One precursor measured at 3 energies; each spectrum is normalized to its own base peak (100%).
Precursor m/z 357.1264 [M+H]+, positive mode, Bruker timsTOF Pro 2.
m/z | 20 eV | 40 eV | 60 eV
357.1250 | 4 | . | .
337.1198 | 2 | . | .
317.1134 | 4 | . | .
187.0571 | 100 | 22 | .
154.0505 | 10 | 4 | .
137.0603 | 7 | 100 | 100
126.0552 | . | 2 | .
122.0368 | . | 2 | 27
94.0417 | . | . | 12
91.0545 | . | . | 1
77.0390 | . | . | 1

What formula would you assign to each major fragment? 187.0571 C9H9F2O2+, 122.0368 C7H6O2+, 94.0417 C6H6O+. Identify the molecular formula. C16H18F2N2O5. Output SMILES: N1(CCC(=O)NCc2ccc(OC(F)F)c(OC)c2)C(=O)CCC1=O.
